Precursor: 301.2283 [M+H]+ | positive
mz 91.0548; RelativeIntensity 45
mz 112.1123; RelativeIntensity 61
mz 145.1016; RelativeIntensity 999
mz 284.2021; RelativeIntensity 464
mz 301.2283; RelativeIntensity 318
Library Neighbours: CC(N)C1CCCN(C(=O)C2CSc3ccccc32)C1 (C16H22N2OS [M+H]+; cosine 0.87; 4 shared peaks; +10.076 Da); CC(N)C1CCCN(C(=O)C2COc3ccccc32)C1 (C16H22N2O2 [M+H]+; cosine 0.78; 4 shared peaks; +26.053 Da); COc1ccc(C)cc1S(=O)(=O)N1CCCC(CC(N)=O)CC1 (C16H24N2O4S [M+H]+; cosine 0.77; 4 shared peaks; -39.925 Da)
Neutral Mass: 300.2202
Formula: C19H28N2O
Fragments: 284.2021 C19H26NO+, 145.1016 C11H13+, 112.1123 C7H14N+
Smiles: CC1(C)CN(C(=O)C2(c3ccccc3)CCCC2)CCC1N
Instrument: Bruker timsTOF Pro 2
Collision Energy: 20 eV
Ccs: 170.4
